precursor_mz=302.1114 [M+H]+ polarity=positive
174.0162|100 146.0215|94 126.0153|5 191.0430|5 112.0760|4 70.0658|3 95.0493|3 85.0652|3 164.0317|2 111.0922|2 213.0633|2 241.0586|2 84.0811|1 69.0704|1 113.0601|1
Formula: C13H14F3N3O2
Smiles: CC1NC(=O)CCC1NC(=O)c1cncc(C(F)(F)F)c1
Instrument: Bruker timsTOF Pro 2
Collision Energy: 40 eV
Ccs: 172.9
